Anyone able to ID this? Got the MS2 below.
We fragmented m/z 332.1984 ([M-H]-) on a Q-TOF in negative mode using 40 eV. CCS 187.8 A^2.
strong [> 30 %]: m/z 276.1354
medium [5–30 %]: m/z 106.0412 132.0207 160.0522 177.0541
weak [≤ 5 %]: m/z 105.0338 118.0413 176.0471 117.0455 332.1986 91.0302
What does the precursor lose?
C4H8 (butene) to 276.1354
Which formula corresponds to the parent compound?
C18H27N3O3
Propose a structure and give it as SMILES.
CC(OCC1CCCCO1)C(=O)Nc1cc(C#N)cn1C(C)(C)C
